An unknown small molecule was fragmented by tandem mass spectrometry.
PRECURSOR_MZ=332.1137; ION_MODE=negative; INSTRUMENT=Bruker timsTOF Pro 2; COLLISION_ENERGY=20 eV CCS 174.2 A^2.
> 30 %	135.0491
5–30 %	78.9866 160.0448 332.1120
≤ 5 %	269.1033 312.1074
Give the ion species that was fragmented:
[M-H]-
Deduce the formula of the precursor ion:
C15H20F2NO3S-
Annotate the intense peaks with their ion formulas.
135.0491 C5H11O2S-, 78.9866 CH3O2S-
Determine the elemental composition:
C15H21F2NO3S
Substructure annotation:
amide, sulfone, benzene ring, aryl fluoride
SMILES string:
C(C(C)C)S(=O)(=O)CC(=O)NC(CC)c1ccc(F)cc1F
